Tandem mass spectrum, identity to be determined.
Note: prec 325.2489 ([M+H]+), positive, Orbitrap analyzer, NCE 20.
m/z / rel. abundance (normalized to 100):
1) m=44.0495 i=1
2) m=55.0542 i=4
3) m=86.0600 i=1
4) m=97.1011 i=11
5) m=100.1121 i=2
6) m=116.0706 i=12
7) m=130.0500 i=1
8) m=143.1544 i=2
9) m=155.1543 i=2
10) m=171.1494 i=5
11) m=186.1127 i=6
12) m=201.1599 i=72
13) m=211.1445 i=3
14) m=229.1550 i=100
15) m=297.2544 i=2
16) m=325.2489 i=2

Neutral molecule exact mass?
324.2413
Precursor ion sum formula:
C18H33N2O3+
Base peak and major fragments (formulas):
229.1550 C11H21N2O3+, 201.1599 C10H21N2O2+, 186.1127 C9H16NO3+, 116.0706 C5H10NO2+, 97.1011 C7H13+
Interpret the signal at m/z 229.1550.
C11H21N2O3+
Identify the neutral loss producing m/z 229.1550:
C7H12
Molecular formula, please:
C18H32N2O3
How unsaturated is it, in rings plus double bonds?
4
Groups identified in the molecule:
amide; lactam
Report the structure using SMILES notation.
CC(C)CC1C(=O)NCCCN1C(=O)COC1CCC(C)CC1
